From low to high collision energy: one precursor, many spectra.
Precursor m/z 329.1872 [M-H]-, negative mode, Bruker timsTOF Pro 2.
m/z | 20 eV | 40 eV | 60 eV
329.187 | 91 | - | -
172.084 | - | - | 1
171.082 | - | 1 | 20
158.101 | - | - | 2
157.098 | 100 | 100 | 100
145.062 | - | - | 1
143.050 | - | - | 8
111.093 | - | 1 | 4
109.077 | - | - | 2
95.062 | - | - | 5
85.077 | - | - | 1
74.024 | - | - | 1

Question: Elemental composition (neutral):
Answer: C19H26N2O3
Question: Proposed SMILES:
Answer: CC1(NCC(=O)O)CCN(C(=O)Cc2ccc3c(c2)CCCC3)C1
